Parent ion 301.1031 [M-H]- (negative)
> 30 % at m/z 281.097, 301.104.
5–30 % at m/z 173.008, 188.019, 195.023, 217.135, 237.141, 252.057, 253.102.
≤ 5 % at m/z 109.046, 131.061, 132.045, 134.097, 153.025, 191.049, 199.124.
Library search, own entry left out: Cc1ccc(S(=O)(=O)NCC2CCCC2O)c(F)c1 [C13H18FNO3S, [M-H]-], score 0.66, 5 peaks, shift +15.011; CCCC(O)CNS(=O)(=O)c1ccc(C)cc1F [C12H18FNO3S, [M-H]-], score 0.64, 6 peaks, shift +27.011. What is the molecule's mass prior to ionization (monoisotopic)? 302.1100. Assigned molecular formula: C13H19FN2O3S. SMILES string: CCC(CC)(NS(=O)(=O)c1c(C)cccc1F)C(N)=O. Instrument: Bruker timsTOF Pro 2. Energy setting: 20 eV. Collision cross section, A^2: 164.7.
